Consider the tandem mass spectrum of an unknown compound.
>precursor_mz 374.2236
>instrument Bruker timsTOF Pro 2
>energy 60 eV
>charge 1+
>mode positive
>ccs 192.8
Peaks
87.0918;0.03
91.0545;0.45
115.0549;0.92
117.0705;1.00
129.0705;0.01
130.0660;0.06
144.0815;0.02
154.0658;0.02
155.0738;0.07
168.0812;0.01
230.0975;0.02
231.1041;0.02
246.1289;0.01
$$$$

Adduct [M+H]+ -> M = 374.2236 - 1.0073 = 373.2163 Da
Entry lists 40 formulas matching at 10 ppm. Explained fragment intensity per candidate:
C21H28FN3O2 -0.6 ppm, 98%
C24H27N3O +2.4 ppm, 99%
C14H25F2N9O +3.5 ppm, 99%
C17H24FN9 +6.6 ppm, 99%
Spectrum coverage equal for C24H27N3O and C17H24FN9. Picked C24H27N3O, +2.4 ppm, RDBE 13.
Consistent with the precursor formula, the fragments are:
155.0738 C11H9N+, loss of C13H19N2O
130.0660 C9H8N+, loss of C15H20N2O; indolylmethyl (quinolinium)
117.0705 C9H9+, loss of C15H19N3O
115.0549 C9H7+, loss of C15H21N3O
91.0545 C7H7+, loss of C17H21N3O; benzyl/tropylium
87.0918 C4H11N2+, loss of C20H17NO
Bond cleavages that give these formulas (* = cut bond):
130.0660 *Cc1c[nH]c2ccccc12
117.0705 *CC=Cc1ccccc1
115.0549 *CC=Cc1ccccc1
87.0918 *N1CCN(*)CC1
Record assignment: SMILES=c1ccc2[nH]cc(CCC(=O)N3CCN(CC=Cc4ccccc4)CC3)c2c1; formula=C24H27N3O
Isomeric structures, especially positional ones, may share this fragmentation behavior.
